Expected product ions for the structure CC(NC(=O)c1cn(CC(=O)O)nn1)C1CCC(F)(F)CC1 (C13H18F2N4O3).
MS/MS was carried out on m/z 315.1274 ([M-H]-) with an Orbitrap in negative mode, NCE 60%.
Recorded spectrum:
mz: 41.003 41.998 54.034 66.034 68.050 95.024 96.045 110.041 123.056
rel. int.: 12 100 97 25 9 47 14 22 12
ion: [C2HO-] [CNO-] [C3H4N-] [C4H4N-] [C4H6N-] [C4H3N2O-] [C5H6NO-] - -
